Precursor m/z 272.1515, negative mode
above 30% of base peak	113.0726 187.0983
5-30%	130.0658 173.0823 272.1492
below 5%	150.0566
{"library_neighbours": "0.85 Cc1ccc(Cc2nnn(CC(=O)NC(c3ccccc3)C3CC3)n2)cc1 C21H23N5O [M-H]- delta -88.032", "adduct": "[M-H]-", "neutral_mass": "273.1590", "candidate_formulas": "C14H19N5O (-0.7 ppm), C9H19F4N5 (+4.1 ppm), C13H23NO5 (+4.2 ppm), C14H24FNOS (+9.2 ppm); 10 CHNOPSFCl formulas within 10 ppm", "formula": "C14H19N5O", "smiles": "Cc1ccc(Cc2nnn(CC(=O)NC(C)C)n2)cc1", "instrument": "Bruker timsTOF Pro 2", "collision_energy": "20 eV", "ccs": "167.8"}
